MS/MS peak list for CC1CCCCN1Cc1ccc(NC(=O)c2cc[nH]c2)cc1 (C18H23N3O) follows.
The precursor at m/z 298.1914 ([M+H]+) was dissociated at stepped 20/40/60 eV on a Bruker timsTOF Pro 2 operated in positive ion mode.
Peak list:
mz 77.039 intensity 3 C6H5+,
mz 79.055 intensity 2 C6H7+,
mz 94.029 intensity 19 C5H4NO+,
mz 106.066 intensity 100 C7H8N+,
mz 199.087 intensity 21 C12H11N2O+
Collision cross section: 249.7
